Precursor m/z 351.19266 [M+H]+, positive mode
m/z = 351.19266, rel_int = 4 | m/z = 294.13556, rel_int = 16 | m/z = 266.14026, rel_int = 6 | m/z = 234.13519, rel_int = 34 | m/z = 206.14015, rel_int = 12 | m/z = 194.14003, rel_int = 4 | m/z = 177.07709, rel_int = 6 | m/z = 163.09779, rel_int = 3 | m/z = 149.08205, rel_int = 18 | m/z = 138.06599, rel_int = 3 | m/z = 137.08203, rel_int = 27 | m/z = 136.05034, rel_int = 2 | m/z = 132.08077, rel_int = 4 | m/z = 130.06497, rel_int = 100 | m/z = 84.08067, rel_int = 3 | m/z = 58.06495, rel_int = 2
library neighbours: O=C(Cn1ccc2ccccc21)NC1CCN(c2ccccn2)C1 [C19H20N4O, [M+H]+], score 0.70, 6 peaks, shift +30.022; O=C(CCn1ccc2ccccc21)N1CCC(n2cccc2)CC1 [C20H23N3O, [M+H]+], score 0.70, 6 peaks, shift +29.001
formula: C19H22N6O
fragments: 294.13556 C16H16N5O+, 234.13519 C11H16N5O+, 149.08205 C7H9N4+, 137.08203 C6H9N4+, 130.06497 C9H8N+
smiles: CN1CCN(c2cc(NC(=O)Cn3ccc4ccccc43)ncn2)CC1
instrument: Orbitrap ID-X
collision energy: NCE 45%
